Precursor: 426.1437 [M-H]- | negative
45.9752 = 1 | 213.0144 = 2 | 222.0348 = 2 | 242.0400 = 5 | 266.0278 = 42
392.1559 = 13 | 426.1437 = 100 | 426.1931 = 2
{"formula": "C18H23F6N3S", "precursor_ion": "C18H22F6N3S-", "smiles": "CN(C)C1CCCCC1NC(=S)NCc1cc(C(F)(F)F)cc(C(F)(F)F)c1", "instrument": "Orbitrap ID-X", "collision_energy": "NCE 20/30/60 merged"}
